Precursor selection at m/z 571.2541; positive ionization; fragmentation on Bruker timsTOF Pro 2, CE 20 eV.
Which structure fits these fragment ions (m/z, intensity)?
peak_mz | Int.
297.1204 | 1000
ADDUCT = [2M+Na]+
NEUTRAL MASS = 274.1317
FORMULA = C15H18N2O3
FRAGMENTS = 297.1204 C15H18N2NaO3+
